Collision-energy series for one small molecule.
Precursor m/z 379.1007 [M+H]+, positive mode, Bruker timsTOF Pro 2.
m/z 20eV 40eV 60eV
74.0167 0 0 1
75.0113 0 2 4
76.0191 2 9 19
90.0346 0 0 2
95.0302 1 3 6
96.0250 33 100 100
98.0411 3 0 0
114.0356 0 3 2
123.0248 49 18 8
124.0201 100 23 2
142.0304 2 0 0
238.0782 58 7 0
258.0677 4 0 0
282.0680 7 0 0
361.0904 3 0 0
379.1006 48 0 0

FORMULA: C20H12F2N4O2
NAME: 2-fluoro-N-{3-[5-(3-fluoropyridin-2-yl)-1,2,4-oxadiazol-3-yl]phenyl}benzamide
SMILES: O=C(Nc1cccc(-c2noc(-c3ncccc3F)n2)c1)c1ccccc1F
